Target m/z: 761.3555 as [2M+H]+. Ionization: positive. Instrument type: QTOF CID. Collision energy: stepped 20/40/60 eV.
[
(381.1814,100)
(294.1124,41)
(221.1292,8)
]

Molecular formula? C22H24N2O4. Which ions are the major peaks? 381.1814 C22H25N2O4+, 294.1124 C18H16NO3+, 221.1292 C12H17N2O2+. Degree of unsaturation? 12. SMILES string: Cc1c(NC(=O)C2COc3ccccc3C2)cccc1C(=O)N1CCOCC1.
